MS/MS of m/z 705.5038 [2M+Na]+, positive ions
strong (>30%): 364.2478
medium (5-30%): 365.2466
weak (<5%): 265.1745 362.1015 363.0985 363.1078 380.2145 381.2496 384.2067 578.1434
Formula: C20H31N5
Precursor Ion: C40H62N10Na+
Fragments: 364.2478 C20H31N5Na+
Instrument: Bruker timsTOF Pro 2
Collision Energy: 20 eV
Ccs: 267.6
